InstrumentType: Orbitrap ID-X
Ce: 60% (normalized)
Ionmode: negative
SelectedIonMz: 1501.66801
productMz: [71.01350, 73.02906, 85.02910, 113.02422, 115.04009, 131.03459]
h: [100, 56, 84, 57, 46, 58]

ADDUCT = [M+HCOO]-
NEUTRAL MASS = 1456.6722
FORMULA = C67H108O34
CLASS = Prenol lipids / Terpene glycosides
SMILES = CC1OC(OC2C(OC(=O)C34CCC(C)(C)CC3C3=CCC5C6(C)CC(O)C(OC7OC(COC8OCC(O)C(O)C8O)C(O)C(O)C7O)C(C)(C)C6CCC5(C)C3(C)CC4O)OCC(O)C2O)C(O)C(OC2OCC(O)(CO)C2O)C1OC1OCC(O)C(OC2OCC(O)C(O)C2O)C1O
NAME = Astersaponin A
REPORTED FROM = Aster tataricus
